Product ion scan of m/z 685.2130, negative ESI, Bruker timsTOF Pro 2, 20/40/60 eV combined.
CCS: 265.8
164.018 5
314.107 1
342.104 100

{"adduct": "[2M-H]-", "formula": "C16H17N5O2S", "rdbe": "11", "groups": "amide, lactam, thioether, benzene ring", "smiles": "c1(C)nnc2n1CC(NC(=O)c1ccc3c(c1)NC(=O)CS3)CC2"}
